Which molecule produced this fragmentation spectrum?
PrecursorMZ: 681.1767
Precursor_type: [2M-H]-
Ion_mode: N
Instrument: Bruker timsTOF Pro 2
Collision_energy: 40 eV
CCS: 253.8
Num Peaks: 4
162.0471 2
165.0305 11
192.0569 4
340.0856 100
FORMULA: C16H12FN5O3
SMILES: O=C(NCc1nc(-c2ccc(F)cc2)n[nH]1)c1ccc([N+](=O)[O-])cc1
